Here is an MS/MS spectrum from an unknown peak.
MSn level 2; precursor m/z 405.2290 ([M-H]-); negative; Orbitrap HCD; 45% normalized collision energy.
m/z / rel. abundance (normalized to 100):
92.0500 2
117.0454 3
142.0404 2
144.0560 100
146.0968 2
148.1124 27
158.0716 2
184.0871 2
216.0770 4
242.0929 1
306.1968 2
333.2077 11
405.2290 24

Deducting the [M-H]- adduct from the precursor gives 405.2290 + 1.0073 = 406.2363 Da.
Entry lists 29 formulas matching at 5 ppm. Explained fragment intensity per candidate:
C24H30N4O2 -1.5 ppm, 100%
C17H27FN10O +2.3 ppm, 89%
C17H30N10S -3.2 ppm, 92%
C21H31FN4O3 -4.3 ppm, 100%
C22H29F3N4 +4.5 ppm, 89%
Tie-break: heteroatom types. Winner C24H30N4O2 (-1.5 ppm, RDBE 12); runner-up C21H31FN4O3 needs more element kinds.
MS2 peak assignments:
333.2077 C21H25N4-, loss of C3H4O2
216.0770 C11H10N3O2-, loss of C13H19N
148.1124 C10H14N-, loss of C14H15N3O2
144.0560 C8H6N3-, loss of C16H23NO2
Explained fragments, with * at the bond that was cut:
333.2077 *c1nc(NCCCN(CCCC)c2ccccc2)c2ccccc2n1
216.0770 *Nc1nc(C(=O)OCC)nc2ccccc12
148.1124 *N(CCCC)c1ccccc1
144.0560 *Nc1nc(*)nc2ccccc12
The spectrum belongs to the C24H30N4O2 compound CCCCN(CCCNc1nc(C(=O)OCC)nc2ccccc12)c1ccccc1.
